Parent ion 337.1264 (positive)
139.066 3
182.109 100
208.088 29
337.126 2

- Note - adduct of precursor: [M+H]+
- Formulas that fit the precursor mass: C12H20F4O6 (-1.4 ppm), C16H15F3N4O (-2.0 ppm), C15H22F2O4S (-4.7 ppm); 34 CHNOPSFCl formulas within 5 ppm
- Give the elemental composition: C16H15F3N4O
- Which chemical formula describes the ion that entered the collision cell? C16H16F3N4O+
- What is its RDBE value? 10
- In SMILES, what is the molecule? O=C(Nc1cc(F)cc(F)c1)N1CCN(c2ncccc2F)CC1
- Instrument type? Orbitrap ID-X
- Energy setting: NCE 15
